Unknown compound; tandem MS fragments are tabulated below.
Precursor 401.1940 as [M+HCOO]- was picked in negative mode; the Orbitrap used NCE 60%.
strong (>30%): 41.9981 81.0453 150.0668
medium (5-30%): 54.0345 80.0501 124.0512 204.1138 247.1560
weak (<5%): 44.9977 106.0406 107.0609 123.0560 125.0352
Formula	C18H24N6O2
Smiles	N1(C(=O)c2[nH]ncc2C)CCN(C(=O)c2[nH]ncc2C)C2CCCCC21
